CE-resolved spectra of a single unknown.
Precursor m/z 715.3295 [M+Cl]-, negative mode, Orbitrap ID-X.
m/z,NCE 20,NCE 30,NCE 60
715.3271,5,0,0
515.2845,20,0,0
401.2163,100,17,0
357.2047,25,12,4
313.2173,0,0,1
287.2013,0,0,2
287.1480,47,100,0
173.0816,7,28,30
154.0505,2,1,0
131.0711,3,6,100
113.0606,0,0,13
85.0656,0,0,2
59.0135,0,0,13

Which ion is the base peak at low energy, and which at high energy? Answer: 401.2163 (C20H33O8-) and 131.0711 (C6H11O3-), respectively.
1. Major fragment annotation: 515.2845 C26H43O10-; 401.2163 C20H33O8-; 287.1480 C14H23O6-; 173.0816 C8H13O4-; 131.0711 C6H11O3-; 113.0606 C6H9O2-; 59.0135 C2H3O2-
2. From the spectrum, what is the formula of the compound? C32H56O15
3. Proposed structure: CCC(C)C(OC(C)=O)C(=O)OC(C(=O)OC(C(=O)OC(C(=O)OCC(O)C(O)C(O)C(O)CO)C(C)CC)C(C)CC)C(C)CC
